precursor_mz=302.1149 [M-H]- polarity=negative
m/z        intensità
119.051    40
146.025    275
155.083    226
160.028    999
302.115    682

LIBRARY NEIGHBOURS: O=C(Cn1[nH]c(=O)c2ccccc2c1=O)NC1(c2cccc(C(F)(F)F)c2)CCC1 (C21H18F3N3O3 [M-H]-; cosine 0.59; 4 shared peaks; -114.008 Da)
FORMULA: C15H17N3O4
GROUPS: amide, benzene ring
SMILES: O=C(Cn1[nH]c(=O)c2ccccc2c1=O)NCC1CCOC1
INSTRUMENT: Bruker timsTOF Pro 2
COLLISION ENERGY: 20 eV
CCS: 173.4
